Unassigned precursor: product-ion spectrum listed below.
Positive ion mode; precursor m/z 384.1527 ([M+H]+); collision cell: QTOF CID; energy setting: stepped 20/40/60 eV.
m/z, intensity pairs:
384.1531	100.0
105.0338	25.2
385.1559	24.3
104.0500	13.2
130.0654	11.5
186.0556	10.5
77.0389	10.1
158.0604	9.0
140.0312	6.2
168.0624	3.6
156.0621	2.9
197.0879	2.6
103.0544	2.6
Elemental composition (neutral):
C21H19F2N3O2
Present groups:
amide, aniline nitrogen, benzene ring, piperazine, aryl fluoride
SMILES:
Cc1nc(-c2ccccc2)oc1C(=O)N1CCN(c2cc(F)ccc2F)CC1
Proper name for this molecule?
1-(2,5-difluorophenyl)-4-(4-methyl-2-phenyl-1,3-oxazole-5-carbonyl)piperazine
